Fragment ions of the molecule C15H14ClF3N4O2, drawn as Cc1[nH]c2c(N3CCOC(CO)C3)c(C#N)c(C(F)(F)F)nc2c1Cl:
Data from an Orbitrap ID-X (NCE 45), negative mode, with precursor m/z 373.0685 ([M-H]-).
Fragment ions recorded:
299.0306 100 C12H7ClF3N4-
273.9992 70
272.0077 66
313.0458 51 C13H9ClF3N4-
373.0670 49 C15H13ClF3N4O2-
258.0047 19 C10H4ClF3N3-
325.0454 18 C14H9ClF3N4-
343.0568 18 C14H11ClF3N4O-
238.0231 15
355.0560 15 C15H11ClF3N4O-
256.9967 13
287.0281 12
